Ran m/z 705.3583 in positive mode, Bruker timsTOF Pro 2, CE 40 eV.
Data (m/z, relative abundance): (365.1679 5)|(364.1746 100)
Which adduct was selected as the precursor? [2M+Na]+. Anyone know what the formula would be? C18H23N5O2. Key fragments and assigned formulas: 364.1746 C18H23N5NaO2+.
